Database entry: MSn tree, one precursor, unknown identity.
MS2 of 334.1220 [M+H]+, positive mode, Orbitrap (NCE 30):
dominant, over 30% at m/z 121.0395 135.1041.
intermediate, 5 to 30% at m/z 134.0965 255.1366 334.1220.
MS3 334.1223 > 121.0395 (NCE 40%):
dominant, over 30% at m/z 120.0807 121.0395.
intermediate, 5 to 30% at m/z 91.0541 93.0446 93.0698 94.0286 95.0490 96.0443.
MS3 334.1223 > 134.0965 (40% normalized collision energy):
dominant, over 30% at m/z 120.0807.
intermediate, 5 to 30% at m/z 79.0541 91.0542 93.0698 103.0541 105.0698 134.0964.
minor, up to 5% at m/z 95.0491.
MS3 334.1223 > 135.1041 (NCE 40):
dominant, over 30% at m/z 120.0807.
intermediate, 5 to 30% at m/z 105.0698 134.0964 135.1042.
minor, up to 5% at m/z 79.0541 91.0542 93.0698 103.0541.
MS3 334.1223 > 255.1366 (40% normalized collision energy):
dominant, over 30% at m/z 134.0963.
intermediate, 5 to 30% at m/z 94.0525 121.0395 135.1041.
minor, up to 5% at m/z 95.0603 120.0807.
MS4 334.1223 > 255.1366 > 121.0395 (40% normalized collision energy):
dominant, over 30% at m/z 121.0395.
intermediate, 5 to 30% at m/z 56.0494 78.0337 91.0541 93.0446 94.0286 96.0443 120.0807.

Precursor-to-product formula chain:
C16H20N3O3S+ -(C10H15NO2S)-> C6H5N2O+
C16H20N3O3S+ -(C7H8N2O3S)-> C9H12N+
C16H20N3O3S+ -(C7H7N2O3S)-> C9H13N+
C16H20N3O3S+ -(CH3O2S)-> C15H17N3O+ -(C9H12N)-> C6H5N2O+
Formula	C16H19N3O3S
Smiles	Cc1ccc(C)c(N(CC(=O)Nc2cccnc2)S(C)(=O)=O)c1
